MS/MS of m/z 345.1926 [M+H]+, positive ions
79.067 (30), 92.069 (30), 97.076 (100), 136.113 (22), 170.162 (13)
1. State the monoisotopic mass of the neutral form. 344.1848
2. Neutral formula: C18H24N4O3
3. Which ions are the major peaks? 136.113 C9H14N+, 97.076 C5H9N2+
4. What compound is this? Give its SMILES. Cc1noc(C2CN(C(=O)COc3c(C)cccc3C)CCN2C)n1
5. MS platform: Bruker timsTOF Pro 2
6. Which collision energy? 40 eV
7. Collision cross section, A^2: 263.2
